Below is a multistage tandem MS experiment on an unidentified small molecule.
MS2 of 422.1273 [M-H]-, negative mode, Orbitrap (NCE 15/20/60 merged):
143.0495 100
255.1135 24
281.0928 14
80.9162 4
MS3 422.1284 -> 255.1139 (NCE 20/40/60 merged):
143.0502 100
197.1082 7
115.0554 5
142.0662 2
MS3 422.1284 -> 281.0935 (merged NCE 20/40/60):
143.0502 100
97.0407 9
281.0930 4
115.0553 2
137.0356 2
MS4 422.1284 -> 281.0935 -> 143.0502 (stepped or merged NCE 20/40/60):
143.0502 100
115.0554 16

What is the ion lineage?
C23H21ClN3O3- -(C8H6ClNO)-> C15H15N2O2-
C23H21ClN3O3- -(C7H8ClN)-> C16H13N2O3- -(C6H6N2O2)-> C10H7O-
Formula	C23H22ClN3O3
Smiles	c1(C)c(Cl)cccc1NC(=O)CC(C)=NNC(=O)COc1ccc2ccccc2c1
